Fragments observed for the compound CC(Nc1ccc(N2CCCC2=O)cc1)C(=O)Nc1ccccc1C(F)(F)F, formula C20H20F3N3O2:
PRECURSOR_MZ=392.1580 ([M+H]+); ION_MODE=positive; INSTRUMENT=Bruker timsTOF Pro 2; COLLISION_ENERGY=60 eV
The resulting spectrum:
dominant (above 30% of base peak):
203.1185; 121.0765; 106.0657
intermediate (5-30%):
186.0931; 176.0952; 175.0872; 161.0841; 158.0966; 147.0921; 133.0809; 130.0656; 119.0704; 118.0656; 94.0657; 93.0580
minor (below 5%):
117.0581
Collision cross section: 196.2
